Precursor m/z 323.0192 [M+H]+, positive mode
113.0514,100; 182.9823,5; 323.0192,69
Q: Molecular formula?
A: C14H12BrFN2O
Q: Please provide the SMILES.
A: CC(C(=O)Nc1ccncc1F)c1ccc(Br)cc1
Q: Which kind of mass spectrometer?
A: Bruker timsTOF Pro 2
Q: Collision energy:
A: 20 eV
Q: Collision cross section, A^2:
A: 168.9
